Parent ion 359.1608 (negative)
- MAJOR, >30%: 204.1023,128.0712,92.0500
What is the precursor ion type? [M-H]-
Exact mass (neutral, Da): 360.1685
Which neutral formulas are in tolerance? C19H24N2O5 (-1.2 ppm), C20H25FN2OS (+2.5 ppm), C14H27F3N2O3S (-3.8 ppm); 33 CHNOPSFCl formulas within 5 ppm
Give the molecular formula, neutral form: C19H24N2O5
Precursor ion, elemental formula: C19H23N2O5-
Which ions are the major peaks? 204.1023 C12H14NO2-; 128.0712 C6H10NO2-; 92.0500 C6H6N-
Single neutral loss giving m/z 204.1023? C7H9NO3
Molecular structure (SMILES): O=C(O)C1CCN(C(=O)c2ccc(NC(=O)C3CCCOC3)cc2)CC1
Instrument: Orbitrap ID-X
Which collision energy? 60% (normalized)
